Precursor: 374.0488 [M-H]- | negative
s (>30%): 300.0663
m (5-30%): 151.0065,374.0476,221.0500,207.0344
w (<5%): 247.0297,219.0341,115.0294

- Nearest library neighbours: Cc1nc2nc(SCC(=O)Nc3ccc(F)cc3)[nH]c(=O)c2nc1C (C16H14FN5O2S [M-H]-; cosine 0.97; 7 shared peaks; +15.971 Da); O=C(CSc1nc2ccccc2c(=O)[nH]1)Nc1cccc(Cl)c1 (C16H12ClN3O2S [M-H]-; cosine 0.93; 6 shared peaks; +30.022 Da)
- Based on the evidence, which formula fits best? C16H14ClN5O2S
- Identify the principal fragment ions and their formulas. 221.0500 C9H9N4OS-; 207.0344 C8H7N4OS-
- Which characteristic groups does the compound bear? amide, thioether, benzene ring, pyrimidine, aryl chloride
- Structural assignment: Cc1nc2nc(SCC(=O)Nc3cccc(Cl)c3)[nH]c(=O)c2nc1C
- Identified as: N-(3-chlorophenyl)-2-[(6,7-dimethyl-4-oxo-3,4-dihydropteridin-2-yl)sulfanyl]acetamide
- Which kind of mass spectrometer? Bruker timsTOF Pro 2
- Which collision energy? stepped 20/40/60 eV
- CCS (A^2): 188.8
